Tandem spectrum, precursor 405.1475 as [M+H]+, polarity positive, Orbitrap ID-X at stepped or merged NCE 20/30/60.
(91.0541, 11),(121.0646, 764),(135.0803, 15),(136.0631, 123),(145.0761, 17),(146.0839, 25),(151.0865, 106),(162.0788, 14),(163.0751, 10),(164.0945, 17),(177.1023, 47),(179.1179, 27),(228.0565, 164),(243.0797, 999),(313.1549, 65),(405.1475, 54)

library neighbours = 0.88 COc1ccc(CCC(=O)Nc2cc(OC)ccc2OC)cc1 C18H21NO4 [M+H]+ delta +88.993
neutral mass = 404.1406
formula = C20H24N2O5S
fragments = 313.1549 C18H21N2O3+; 243.0797 C10H15N2O3S+; 228.0565 C9H12N2O3S+; 177.1023 C10H13N2O+; 151.0865 C8H11N2O+; 136.0631 C7H8N2O+; 121.0646 C8H9O+
rdbe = 10
groups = amide; methoxy; aniline nitrogen; sulfonamide; benzene ring
smiles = c1cc(CCC(=O)Nc2cc(N3CCCS3(=O)=O)ccc2OC)ccc1OC
